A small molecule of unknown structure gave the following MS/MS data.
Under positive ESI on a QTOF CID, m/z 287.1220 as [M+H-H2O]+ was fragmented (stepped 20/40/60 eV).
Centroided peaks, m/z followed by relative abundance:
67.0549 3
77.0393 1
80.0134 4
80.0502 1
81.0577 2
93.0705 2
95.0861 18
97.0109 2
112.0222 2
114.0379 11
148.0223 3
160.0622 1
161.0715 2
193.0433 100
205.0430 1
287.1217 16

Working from [M+H-H2O]+: M = 287.1220 + 17.0033 = 304.1253 Da.
Mass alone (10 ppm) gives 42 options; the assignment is C16H20N2O2S, error +2.4 ppm, RDBE 8.
Sub-formulas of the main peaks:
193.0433 C9H9N2OS+, loss of C7H10
95.0861 C7H11+, loss of C9H8N2OS
80.0134 C4H2NO+, loss of C12H17NS
The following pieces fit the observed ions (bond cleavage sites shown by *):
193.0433 *n1nc(-c2ccc(C)s2)ccc1=O
95.0861 *CC1(*)CCCCC1
On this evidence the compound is 2-[(1-hydroxycyclohexyl)methyl]-6-(5-methylthiophen-2-yl)-2,3-dihydropyridazin-3-one (C16H20N2O2S), SMILES Cc1ccc(-c2ccc(=O)n(CC3(O)CCCCC3)n2)s1.
